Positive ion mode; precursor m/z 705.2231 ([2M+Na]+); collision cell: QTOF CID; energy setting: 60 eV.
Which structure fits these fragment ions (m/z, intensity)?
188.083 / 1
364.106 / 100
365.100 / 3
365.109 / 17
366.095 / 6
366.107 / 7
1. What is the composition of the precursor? C26H38N10NaO8S2+
2. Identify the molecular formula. C13H19N5O4S
3. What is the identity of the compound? N-[2-(methoxymethyl)-5H,6H,7H,8H-[1,2,4]triazolo[1,5-a]pyridin-8-yl]-3,5-dimethyl-1,2-oxazole-4-sulfonamide
4. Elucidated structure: COCc1nc2n(n1)CCCC2NS(=O)(=O)c1c(C)noc1C
